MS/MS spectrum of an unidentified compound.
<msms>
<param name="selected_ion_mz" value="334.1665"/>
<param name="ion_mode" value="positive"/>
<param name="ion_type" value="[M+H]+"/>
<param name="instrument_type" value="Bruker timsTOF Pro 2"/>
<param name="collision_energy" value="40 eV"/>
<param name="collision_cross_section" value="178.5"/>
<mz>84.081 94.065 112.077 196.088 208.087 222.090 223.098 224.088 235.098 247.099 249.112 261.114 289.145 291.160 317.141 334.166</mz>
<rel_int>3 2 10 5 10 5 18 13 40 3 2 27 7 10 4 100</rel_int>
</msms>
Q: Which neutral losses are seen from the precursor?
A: CHNO (isocyanic acid) to 291.160
Q: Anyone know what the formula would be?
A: C19H19N5O
Q: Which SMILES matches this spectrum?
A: Cc1cc(N2CCCC(C(N)=O)C2)n2c(nc3ccccc32)c1C#N
